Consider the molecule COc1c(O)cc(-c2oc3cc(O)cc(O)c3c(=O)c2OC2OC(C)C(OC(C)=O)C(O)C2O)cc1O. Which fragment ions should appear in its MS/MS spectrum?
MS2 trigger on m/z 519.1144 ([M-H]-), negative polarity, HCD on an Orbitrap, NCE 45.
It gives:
strong (>30%): 315.0129 [C15H7O8-] 316.0207 [C15H8O8-]
medium (5-30%): 287.0180 [C14H7O7-]
weak (<5%): 271.0226 [C14H7O6-]
